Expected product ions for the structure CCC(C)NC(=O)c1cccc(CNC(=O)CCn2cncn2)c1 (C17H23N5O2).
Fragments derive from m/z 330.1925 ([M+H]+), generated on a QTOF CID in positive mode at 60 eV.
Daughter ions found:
91.0546[100][C7H7+] 103.0546[24][C8H7+] 106.0651[42][C7H8N+] 115.0544[26] 119.0496[45][C8H7O+] 130.0657[28][C9H8N+] 134.0605[30][C8H8NO+] 158.0719[33]
Collision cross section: 176.5
